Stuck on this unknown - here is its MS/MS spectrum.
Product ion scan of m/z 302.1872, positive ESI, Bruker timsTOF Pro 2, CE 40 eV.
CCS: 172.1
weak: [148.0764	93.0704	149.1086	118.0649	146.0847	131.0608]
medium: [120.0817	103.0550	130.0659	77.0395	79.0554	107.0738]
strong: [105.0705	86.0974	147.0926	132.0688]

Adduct [M+H]+ -> M = 302.1872 - 1.0073 = 301.1799 Da
Against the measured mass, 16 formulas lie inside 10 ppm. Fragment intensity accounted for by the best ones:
C10H23N9S +0.7 ppm, 95%
C17H23N3O2 +3.0 ppm, 100%
C10H20FN9O +8.1 ppm, 96%
Result: C17H23N3O2 explains the most MS/MS signal at +3.0 ppm, RDBE 8.
Fragment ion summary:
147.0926 C9H11N2+, loss of C8H13NO2
132.0688 C8H8N2+, loss of C9H16NO2
105.0705 C8H9+, loss of C9H15N3O2
103.0550 C8H7+, loss of C9H17N3O2
86.0974 C5H12N+, loss of C12H12N2O2
79.0554 C6H7+, loss of C11H17N3O2
77.0395 C6H5+, loss of C11H19N3O2; phenyl
Interpreted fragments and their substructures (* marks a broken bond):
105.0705 *Cc1ccccc1C
103.0550 *Cc1ccccc1C
86.0974 *NC(*)CC(C)C
79.0554 *c1ccccc1*
Compound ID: N-[(1S)-3-methyl-1-{3-[(2-methylphenyl)methyl]-1,2,4-oxadiazol-5-yl}butyl]acetamide; molecular formula C17H23N3O2; SMILES CC(=O)NC(CC(C)C)c1nc(Cc2ccccc2C)no1
Isomers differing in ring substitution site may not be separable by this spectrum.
